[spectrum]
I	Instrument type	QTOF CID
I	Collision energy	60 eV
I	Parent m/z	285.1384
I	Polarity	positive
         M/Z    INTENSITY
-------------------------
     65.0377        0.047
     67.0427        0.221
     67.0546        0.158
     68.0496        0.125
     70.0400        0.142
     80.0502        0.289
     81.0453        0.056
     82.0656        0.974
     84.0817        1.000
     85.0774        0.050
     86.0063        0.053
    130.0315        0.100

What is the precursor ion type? [M+H]+
Which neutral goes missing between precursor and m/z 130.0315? C7H13N3O
Formula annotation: C12H20N4O2S
Name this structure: 1-(2-cyclopropylethanesulfonyl)-3-(1H-1,2,3-triazol-1-yl)piperidine
Resolved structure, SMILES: O=S(=O)(CCC1CC1)N1CCCC(n2ccnn2)C1
